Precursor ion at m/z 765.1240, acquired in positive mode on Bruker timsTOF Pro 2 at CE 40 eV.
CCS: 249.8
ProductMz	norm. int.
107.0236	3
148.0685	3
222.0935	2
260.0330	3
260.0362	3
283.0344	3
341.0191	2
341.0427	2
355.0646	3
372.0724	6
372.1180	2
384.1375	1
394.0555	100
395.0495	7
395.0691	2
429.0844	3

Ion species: [2M+Na]+
What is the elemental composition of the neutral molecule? C14H12F3N5O2S
Q: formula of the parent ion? C28H24F6N10NaO4S2+
Assign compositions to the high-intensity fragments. 107.0236 C5H3N2O+
Can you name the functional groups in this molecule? amide, thioether, benzene ring, trifluoromethyl
Elucidated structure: NC(=O)c1cn(C2CN(C(=O)c3ccc(SC(F)(F)F)cc3)C2)nn1
